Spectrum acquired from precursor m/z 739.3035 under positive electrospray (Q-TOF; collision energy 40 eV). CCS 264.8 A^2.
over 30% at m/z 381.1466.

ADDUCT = [2M+Na]+
FORMULA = C16H26N2O5S
